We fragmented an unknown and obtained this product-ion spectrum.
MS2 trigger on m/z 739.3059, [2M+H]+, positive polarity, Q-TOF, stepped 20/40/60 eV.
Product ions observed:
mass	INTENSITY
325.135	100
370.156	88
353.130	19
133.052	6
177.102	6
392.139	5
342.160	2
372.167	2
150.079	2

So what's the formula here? C20H20FN3O3. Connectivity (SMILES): NC(=O)Cc1ccc(NC2CC(=O)N(CCc3ccc(F)cc3)C2=O)cc1. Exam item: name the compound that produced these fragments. 2-[4-({1-[2-(4-fluorophenyl)ethyl]-2,5-dioxopyrrolidin-3-yl}amino)phenyl]acetamide.
